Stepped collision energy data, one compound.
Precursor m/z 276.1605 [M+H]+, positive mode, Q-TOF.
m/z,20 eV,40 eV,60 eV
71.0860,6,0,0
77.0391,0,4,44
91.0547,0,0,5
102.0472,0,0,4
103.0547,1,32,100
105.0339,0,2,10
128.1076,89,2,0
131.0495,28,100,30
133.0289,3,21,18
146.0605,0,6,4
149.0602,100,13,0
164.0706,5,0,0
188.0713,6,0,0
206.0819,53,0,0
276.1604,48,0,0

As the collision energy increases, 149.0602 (C9H9O2+) gives way to 103.0547 (C8H7+) as the dominant ion.
Proposed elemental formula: C16H21NO3. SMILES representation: c12ccccc1C(CC(=O)N(C)C(CC)CC)OC2=O.
